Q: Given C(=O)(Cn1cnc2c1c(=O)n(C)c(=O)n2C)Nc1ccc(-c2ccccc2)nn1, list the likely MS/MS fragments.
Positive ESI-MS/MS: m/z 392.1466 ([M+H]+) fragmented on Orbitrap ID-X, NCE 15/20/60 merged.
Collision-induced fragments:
79.0287 : 2 C4H3N2+
81.0443 : 14 C4H5N2+
108.0552 : 8 C5H6N3+
109.0393 : 9
122.0709 : 3
136.0502 : 10 C6H6N3O+
149.0818 : 6 C7H9N4+
155.0600 : 9 C10H7N2+
157.0757 : 3 C10H9N2+
172.0868 : 35 C10H10N3+
184.0867 : 56 C11H10N3+
193.0718 : 53 C8H9N4O2+
211.0825 : 44
212.0819 : 100 C12H10N3O+
221.0670 : 10 C9H9N4O3+
392.1464 : 64 C19H18N7O3+
